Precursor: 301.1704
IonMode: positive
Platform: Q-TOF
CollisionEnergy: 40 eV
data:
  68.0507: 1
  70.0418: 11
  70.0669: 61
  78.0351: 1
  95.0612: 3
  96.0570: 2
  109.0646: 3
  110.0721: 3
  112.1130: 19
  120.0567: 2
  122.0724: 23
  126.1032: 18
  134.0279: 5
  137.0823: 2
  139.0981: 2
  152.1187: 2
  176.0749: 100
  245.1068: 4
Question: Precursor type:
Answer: [M+H]+
Question: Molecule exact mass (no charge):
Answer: 300.1620
Question: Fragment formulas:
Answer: 176.0749 C7H14NO2S+; 122.0724 C6H8N3+; 70.0669 C4H8N+
Question: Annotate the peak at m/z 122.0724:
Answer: C6H8N3+
Question: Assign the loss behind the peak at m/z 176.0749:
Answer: C6H11N3
Question: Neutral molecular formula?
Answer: C13H24N4O2S
Question: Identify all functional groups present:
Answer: sulfonamide, pyrrolidine
Question: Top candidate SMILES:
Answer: C(CC)S(=O)(=O)N1CCCC1c1nncn1CC(C)C
Question: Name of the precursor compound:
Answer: 4-(2-methylpropyl)-3-[1-(propane-1-sulfonyl)pyrrolidin-2-yl]-4H-1,2,4-triazole
